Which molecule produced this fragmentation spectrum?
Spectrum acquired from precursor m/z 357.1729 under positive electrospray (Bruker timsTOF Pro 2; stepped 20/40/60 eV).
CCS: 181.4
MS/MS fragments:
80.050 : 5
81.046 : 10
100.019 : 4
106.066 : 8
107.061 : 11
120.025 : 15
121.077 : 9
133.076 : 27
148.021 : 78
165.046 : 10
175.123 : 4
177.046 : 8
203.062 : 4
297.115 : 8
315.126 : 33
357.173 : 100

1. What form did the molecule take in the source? [M+H]+
2. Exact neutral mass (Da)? 356.1649
3. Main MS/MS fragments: 315.126 C16H16FN4O2+, 177.046 C9H6FN2O+, 165.046 C8H6FN2O+, 148.021 C8H3FNO+, 133.076 C8H9N2+, 121.077 C7H9N2+, 120.025 C7H3FN+, 106.066 C7H8N+
4. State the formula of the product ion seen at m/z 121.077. C7H9N2+
5. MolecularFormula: C19H21FN4O2
6. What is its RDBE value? 11
7. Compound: 2-fluoro-6-[(3S,4R)-3-(hydroxymethyl)-4-[1-(propan-2-yl)-1H-pyrazol-4-yl]pyrrolidine-1-carbonyl]benzonitrile
8. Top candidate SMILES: CC(C)n1cc(C2CN(C(=O)c3cccc(F)c3C#N)CC2CO)cn1
